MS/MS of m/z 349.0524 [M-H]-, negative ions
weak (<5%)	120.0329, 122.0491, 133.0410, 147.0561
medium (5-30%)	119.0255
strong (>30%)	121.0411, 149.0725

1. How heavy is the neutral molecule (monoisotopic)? 350.0589
2. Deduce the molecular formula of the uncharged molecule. C17H16Cl2N2O2
3. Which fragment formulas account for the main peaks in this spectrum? 149.0725 C8H9N2O-; 121.0411 C6H5N2O-; 119.0255 C6H3N2O-
4. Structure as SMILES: O=C(CCc1ccc(Cl)cc1Cl)N1CCCc2cc[nH]c(=O)c21
5. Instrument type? Bruker timsTOF Pro 2
6. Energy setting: 60 eV
7. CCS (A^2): 181.1
